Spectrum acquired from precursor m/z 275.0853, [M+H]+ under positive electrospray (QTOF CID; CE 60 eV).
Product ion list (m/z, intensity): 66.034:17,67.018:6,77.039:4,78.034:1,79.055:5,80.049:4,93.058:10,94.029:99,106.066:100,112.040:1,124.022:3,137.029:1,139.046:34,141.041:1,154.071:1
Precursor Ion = C14H15N2O2S+
Diagnostic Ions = 77.039 = phenyl
Formula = C14H14N2O2S
Rdbe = 9
Groups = amide; phenol; thioether; benzene ring; pyridine
Smiles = CSc1cccc(N(C)C(=O)c2ncccc2O)c1
